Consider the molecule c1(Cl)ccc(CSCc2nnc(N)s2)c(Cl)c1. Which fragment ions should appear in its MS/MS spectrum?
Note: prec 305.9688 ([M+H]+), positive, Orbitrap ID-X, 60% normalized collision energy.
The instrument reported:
{"MZ": [158.976, 58.995, 104.970, 114.012, 59.990, 115.020, 43.029, 87.943],
 "relInt": [100, 46, 40, 38, 22, 21, 16, 13]}
